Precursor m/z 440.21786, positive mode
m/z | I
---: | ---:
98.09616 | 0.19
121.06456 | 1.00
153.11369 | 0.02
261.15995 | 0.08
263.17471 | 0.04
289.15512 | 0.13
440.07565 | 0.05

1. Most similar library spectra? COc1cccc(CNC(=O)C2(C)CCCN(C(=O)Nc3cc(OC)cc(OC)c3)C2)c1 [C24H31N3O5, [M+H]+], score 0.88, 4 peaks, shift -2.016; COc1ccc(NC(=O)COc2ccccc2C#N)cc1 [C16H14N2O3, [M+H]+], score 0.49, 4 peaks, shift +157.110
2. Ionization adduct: [M+H]+
3. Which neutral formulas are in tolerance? C24H29N3O5 (-0.3 ppm), C20H25F4N7 (-0.4 ppm), C18H35Cl2N5O3 (-2.5 ppm), C14H30FN9O4S (-4.5 ppm); 60 CHNOPSFCl formulas within 5 ppm
4. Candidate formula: C24H29N3O5
5. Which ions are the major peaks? 289.15512 C16H21N2O3+; 263.17471 C15H23N2O2+; 261.15995 C15H21N2O2+; 121.06456 C8H9O+; 98.09616 C6H12N+
6. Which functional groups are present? amide, methoxy, urea, benzene ring, piperidine
7. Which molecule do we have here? N1-(2,3-DIHYDRO-1,4-BENZODIOXIN-6-YL)-N3-[(3-METHOXYPHENYL)METHYL]-3-METHYLPIPERIDINE-1,3-DICARBOXAMIDE
8. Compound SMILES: c1cc(CNC(=O)C2(C)CCCN(C(=O)Nc3ccc4c(c3)OCCO4)C2)cc(OC)c1
9. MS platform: Orbitrap ID-X
10. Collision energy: NCE 30%
